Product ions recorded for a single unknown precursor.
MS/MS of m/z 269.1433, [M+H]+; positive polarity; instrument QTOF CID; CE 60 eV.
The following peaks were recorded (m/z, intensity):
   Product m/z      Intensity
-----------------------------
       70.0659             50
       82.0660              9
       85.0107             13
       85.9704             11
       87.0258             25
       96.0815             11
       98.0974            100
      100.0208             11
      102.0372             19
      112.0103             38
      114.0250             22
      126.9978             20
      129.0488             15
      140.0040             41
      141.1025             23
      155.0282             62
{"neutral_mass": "268.1358", "precursor_ion": "C12H21N4OS+", "fragments": "155.0282 C6H7N2OS+; 141.1025 C7H13N2O+; 140.0040 C5H4N2OS+; 126.9978 C4H3N2OS+; 114.0250 C4H6N2S+; 112.0103 C4H4N2S+; 98.0974 C6H12N+; 70.0659 C4H8N+", "formula": "C12H20N4OS", "rdbe": "5", "groups": "tertiary amine, urea, piperidine, thiazole", "smiles": "CCc1cnc(NC(=O)NC2CCN(C)CC2)s1"}
